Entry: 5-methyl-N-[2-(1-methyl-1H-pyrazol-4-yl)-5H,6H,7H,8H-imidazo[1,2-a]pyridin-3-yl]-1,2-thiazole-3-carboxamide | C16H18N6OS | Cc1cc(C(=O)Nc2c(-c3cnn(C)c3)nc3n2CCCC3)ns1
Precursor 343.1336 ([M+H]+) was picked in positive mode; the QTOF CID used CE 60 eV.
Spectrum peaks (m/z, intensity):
BEGIN PEAKS
> 244.1202 ... 100
> 229.0966 ... 22
> 216.1253 ... 10
> 203.0892 ... 55
> 202.0796 ... 72
> 201.1093 ... 17
> 189.1090 ... 10
> 176.0848 ... 33
> 175.1005 ... 16
> 174.0973 ... 24
> 136.0513 ... 12
> 135.0667 ... 21
> 108.0566 ... 71
> 107.0610 ... 18
> 94.0657 ... 11
END PEAKS
Ion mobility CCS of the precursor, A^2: 185.1
